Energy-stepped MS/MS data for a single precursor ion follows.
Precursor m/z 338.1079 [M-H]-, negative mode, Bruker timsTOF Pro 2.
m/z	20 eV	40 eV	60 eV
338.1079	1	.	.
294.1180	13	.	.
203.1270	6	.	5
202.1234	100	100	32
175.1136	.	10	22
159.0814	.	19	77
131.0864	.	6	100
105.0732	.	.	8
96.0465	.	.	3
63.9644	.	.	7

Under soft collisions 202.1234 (C13H16NO-) leads; under hard collisions 131.0864 (C10H11-) leads.
1. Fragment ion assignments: 294.1180 C15H20NO3S-, 202.1234 C13H16NO-, 175.1136 C12H15O-, 159.0814 C11H11O-, 131.0864 C10H11-
2. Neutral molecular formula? C16H21NO5S
3. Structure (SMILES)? Cc1cc(C)cc(CCC(=O)N2CCS(=O)(=O)CC2C(=O)O)c1
